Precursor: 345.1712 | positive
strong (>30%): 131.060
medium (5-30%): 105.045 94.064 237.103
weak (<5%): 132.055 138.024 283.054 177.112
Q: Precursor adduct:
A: [M+H]+
Q: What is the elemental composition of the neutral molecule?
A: C21H20N4O
Q: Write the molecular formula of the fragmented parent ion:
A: C21H21N4O+
Q: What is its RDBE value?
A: 14
Q: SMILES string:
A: c1cncc(CNCc2ccc(OCc3cn4ccccc4n3)cc2)c1
Q: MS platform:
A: Bruker timsTOF Pro 2
Q: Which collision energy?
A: 40 eV
Q: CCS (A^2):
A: 175.8
